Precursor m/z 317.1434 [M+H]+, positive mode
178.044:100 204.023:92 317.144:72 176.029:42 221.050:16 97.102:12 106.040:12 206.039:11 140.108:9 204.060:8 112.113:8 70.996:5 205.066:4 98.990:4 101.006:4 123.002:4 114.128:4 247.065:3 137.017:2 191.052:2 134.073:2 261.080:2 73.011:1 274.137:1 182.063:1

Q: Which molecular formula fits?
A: C16H20N4OS
Q: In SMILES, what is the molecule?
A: n1c(-c2ncccn2)sc(C(=O)N2C(C)CCC2CC)c1C
Q: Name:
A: 2-[5-(2-ethyl-5-methylpyrrolidine-1-carbonyl)-4-methyl-1,3-thiazol-2-yl]pyrimidine
Q: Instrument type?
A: Bruker timsTOF Pro 2
Q: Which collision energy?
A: 40 eV
Q: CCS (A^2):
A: 174.8
